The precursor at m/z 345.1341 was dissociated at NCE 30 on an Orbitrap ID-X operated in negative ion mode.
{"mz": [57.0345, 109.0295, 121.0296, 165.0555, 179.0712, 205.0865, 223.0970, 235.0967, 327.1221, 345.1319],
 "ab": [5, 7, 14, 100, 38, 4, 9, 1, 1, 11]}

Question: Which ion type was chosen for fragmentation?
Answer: [M-H]-
Question: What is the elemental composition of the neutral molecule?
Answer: C19H22O6
Question: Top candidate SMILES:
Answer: O=C(CCc1ccc(O)c(O)c1)CCC(O)Cc1ccc(O)c(O)c1
